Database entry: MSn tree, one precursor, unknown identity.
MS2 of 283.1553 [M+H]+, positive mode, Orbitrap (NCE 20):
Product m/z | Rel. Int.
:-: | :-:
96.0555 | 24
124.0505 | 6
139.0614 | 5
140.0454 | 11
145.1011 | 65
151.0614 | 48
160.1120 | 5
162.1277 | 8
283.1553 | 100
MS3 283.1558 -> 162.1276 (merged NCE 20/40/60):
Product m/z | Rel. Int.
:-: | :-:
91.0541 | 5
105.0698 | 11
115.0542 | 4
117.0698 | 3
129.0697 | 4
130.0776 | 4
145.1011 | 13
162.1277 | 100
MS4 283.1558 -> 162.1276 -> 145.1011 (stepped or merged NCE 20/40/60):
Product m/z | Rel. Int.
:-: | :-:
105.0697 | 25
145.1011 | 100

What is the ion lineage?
C16H19N4O+ -(C5H3N3O)-> C11H16N+ -(H3N)-> C11H13+
Candidate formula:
C16H18N4O
SMILES:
N1(C(=O)c2nccnc2N)CCC(c2ccccc2C)C1
Best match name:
3-[3-(2-methylphenyl)pyrrolidine-1-carbonyl]pyrazin-2-amine
